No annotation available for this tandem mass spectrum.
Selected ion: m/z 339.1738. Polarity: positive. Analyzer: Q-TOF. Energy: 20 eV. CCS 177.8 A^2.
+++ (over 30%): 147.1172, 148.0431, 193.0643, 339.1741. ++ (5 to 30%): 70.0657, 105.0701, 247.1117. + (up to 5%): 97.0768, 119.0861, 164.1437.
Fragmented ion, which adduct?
[M+H]+
Mass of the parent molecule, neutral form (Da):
338.1664
Formula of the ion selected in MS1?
C17H27N2O3S+
Fragment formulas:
247.1117 C10H19N2O3S+; 193.0643 C6H13N2O3S+; 148.0431 C5H10NO2S+; 147.1172 C11H15+; 70.0657 C4H8N+
Peak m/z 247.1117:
C10H19N2O3S+
Loss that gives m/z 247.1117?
C7H8
Which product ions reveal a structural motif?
70.0657 = pyrrolinium (proline/pyrrolidine immonium)
Which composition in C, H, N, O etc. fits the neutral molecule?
C17H26N2O3S
How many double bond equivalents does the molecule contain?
6
Groups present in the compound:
amide, sulfonamide, benzene ring, pyrrolidine
Propose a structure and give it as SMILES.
CC(C)(CNC(=O)C1CCCN1S(C)(=O)=O)c1ccc(C)cc1
Identified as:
1-methanesulfonyl-N-[2-methyl-2-(4-methylphenyl)propyl]pyrrolidine-2-carboxamide
